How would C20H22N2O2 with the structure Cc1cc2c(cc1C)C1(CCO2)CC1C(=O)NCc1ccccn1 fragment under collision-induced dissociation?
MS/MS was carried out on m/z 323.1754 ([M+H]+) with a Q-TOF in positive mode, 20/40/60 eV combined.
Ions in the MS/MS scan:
30-100%: m/z 109.0770 / 185.0605 / 187.1127 / 200.0841 / 201.0986 / 215.1077 / 323.1766
5-30%: m/z 92.0508 / 128.0633 / 129.0707 / 157.0655 / 159.0813 / 159.1179 / 172.0892 / 182.0733 / 305.1655
CCS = 170.3
